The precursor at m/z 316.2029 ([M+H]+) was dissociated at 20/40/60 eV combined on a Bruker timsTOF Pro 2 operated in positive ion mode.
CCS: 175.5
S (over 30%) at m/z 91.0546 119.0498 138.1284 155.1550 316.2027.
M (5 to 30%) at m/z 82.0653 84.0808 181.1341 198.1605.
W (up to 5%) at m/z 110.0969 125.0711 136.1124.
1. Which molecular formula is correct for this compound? C18H25N3O2
2. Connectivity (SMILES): C=C(C)CN1CCC(NC(=O)NC2COc3ccccc32)CC1
3. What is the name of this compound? 3-(2,3-dihydro-1-benzofuran-3-yl)-1-[1-(2-methylprop-2-en-1-yl)piperidin-4-yl]urea
